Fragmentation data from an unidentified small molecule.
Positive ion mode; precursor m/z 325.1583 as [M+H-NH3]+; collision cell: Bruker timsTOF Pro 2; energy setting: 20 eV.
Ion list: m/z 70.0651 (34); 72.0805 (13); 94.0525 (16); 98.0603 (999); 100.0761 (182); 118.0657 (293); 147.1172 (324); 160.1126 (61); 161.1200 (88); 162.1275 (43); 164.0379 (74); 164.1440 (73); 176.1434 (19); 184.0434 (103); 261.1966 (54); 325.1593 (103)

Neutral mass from [M+H-NH3]+: 325.1583 + 16.0193 = 341.1776 Da.
Accurate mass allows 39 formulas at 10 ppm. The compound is C16H27N3O3S (+0.8 ppm, 5 rings plus double bonds).
MS2 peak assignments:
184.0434 C8H10NO2S+, loss of C8H15NO
164.0379 C5H10NO3S+, loss of C11H15N
161.1200 C11H15N+, loss of C5H10NO3S
147.1172 C11H15+, loss of C5H10N2O3S
118.0657 C8H8N+, loss of C8H17NO3S
100.0761 C5H10NO+, loss of C11H15NO2S
98.0603 C5H8NO+, loss of C11H17NO2S
Fragment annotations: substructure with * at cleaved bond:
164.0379 *S(=O)(=O)N1CCOC(C)C1
161.1200 *CC(N)c1ccc(C(C)C)cc1
147.1172 *CC(*)c1ccc(C(C)C)cc1
118.0657 *CC(N)c1ccc(*)cc1
The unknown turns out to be N-{2-amino-2-[4-(propan-2-yl)phenyl]ethyl}-2-methylmorpholine-4-sulfonamide; its formula is C16H27N3O3S and its SMILES is CC1CN(S(=O)(=O)NCC(N)c2ccc(C(C)C)cc2)CCO1.
